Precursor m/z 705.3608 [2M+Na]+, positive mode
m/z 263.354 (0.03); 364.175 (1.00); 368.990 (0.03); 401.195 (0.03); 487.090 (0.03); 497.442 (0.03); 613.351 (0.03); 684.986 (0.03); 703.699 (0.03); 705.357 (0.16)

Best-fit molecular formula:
C18H23N5O2
Annotated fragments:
364.175 C18H23N5NaO2+
Instrument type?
Bruker timsTOF Pro 2
Collision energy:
20 eV
CCS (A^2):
255.4
